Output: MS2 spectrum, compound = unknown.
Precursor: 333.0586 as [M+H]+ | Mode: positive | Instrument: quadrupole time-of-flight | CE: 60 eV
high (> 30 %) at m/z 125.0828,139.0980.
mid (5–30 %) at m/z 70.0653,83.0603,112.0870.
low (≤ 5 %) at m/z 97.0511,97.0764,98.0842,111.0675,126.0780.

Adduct [M+H]+ -> M = 333.0586 - 1.0073 = 332.0513 Da
formula_candidates=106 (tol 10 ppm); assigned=C12H14ClFN4O2S; error=+1.0 ppm; rdbe=7
Explained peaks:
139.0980 C6H11N4+, loss of C6H4ClFO2S
112.0870 C5H10N3+, loss of C7H5ClFNO2S
Annotated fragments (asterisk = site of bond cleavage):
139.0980 *Nc1nc(C(C)C)nn1C
These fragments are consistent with 2-chloro-5-fluoro-N-[1-methyl-3-(propan-2-yl)-1H-1,2,4-triazol-5-yl]benzene-1-sulfonamide, C12H14ClFN4O2S (CC(C)c1nc(NS(=O)(=O)c2cc(F)ccc2Cl)n(C)n1).
